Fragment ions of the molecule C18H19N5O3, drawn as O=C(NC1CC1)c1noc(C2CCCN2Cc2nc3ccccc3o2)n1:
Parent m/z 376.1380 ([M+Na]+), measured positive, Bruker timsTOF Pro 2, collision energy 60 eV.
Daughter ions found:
>30%: [132.044 [C8H6NO+]]
5-30%: [82.066 [C5H8N+]]
<5%: [77.037 / 77.039 [C6H5+] / 80.052 / 92.026 [C4H2N3+] / 104.050 [C7H6N+] / 105.033]
CCS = 189.2
